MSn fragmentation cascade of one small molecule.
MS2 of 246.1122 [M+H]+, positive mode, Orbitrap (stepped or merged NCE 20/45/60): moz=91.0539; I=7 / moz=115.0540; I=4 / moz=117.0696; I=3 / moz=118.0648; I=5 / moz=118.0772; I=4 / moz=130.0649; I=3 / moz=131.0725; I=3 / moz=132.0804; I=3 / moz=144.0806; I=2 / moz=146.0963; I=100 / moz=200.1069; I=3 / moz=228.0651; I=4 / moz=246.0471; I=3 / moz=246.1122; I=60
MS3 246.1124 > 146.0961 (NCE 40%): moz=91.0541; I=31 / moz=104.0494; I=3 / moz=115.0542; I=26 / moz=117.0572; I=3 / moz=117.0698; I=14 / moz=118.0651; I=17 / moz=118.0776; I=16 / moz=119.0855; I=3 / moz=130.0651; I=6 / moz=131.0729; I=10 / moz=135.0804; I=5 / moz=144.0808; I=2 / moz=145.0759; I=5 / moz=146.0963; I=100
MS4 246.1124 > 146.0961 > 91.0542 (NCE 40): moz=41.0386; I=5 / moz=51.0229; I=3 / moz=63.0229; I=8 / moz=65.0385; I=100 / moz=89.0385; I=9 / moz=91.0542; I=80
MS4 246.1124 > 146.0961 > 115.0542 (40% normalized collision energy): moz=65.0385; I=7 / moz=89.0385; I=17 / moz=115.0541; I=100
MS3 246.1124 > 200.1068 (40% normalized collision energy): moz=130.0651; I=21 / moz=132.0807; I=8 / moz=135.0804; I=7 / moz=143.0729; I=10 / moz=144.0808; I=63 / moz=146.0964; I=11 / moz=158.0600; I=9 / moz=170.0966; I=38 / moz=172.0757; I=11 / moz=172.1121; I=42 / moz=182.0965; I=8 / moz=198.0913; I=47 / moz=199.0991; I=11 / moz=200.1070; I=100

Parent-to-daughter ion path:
C14H16NO3+ -(C4H4O3)-> C10H12N+ -(C3H5N)-> C7H7+
C14H16NO3+ -(C4H4O3)-> C10H12N+ -(CH5N)-> C9H7+
C14H16NO3+ -(CH2O2)-> C13H14NO+
Formula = C14H15NO3
Name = 1-(2,3-dihydro-1H-inden-5-yl)-5-oxopyrrolidine-3-carboxylic acid
Smiles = O=C(O)C1CC(=O)N(c2ccc3c(c2)CCC3)C1
